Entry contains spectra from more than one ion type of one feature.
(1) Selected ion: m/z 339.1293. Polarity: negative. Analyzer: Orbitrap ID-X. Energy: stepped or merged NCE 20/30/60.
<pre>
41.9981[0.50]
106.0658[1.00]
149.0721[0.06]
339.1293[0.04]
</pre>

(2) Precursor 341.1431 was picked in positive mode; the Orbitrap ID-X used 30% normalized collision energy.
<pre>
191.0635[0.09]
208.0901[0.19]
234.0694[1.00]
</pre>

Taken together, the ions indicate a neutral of 340.1366 from 339.1293 as [M-H]-; 340.1358 from 341.1431 as [M+H]+.
1. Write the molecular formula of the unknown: C18H20N4OS
2. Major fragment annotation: from the [M-H]- precursor, 149.0721 C8H9N2O-; 106.0658 C7H8N-; 41.9981 CNO-
3. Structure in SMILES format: Cc1ccccc1NC(=O)NCCc1nc(-c2cccs2)cn1C
